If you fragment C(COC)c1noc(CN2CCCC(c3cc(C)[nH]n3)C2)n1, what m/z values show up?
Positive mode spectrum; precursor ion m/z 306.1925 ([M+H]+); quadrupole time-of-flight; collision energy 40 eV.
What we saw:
over 30%: 178.135 [C10H16N3+] | 5 to 30%: 149.108 [C9H13N2+] / 135.092 [C8H11N2+] / 109.076 [C6H9N2+] / 95.061 [C5H7N2+] / 82.065 [C5H8N+] | up to 5%: 147.092 [C9H11N2+] / 97.076 [C5H9N2+]
Ion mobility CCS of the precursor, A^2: 167.1
